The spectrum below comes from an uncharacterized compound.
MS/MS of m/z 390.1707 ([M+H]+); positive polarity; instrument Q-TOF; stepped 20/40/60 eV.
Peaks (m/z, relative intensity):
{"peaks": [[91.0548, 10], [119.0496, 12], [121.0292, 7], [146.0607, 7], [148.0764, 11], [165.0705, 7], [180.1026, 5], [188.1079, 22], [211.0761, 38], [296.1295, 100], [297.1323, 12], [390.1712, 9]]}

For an [M+H]+ ion, the uncharged species has mass 390.1707 - 1.0073 = 389.1634 Da.
10 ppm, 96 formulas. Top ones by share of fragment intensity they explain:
C17H23N7O2S +0.1 ppm, 95%
C21H24FNO5 -1.1 ppm, 95%
C24H23NO4 +1.8 ppm, 95%
Result: C24H23NO4 (+1.8 ppm, RDBE 14). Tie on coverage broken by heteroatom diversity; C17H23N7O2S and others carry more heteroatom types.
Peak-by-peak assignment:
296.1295 C18H18NO3+, loss of C6H6O
211.0761 C14H11O2+, loss of C10H13NO2
188.1079 C12H14NO+, loss of C12H10O3
148.0764 C9H10NO+, loss of C15H14O3
119.0496 C8H7O+, loss of C16H17NO3
Portions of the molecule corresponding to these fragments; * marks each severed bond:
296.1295 *Cc1ccccc1C(=O)N(C)CC1COc2ccccc2O1
211.0761 *C(=O)c1ccccc1COc1ccccc1
119.0496 *Cc1ccccc1C(*)=O
The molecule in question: N-[(2,3-dihydro-1,4-benzodioxin-2-yl)methyl]-N-methyl-2-(phenoxymethyl)benzamide (C24H23NO4), SMILES CN(CC1COc2ccccc2O1)C(=O)c1ccccc1COc1ccccc1.
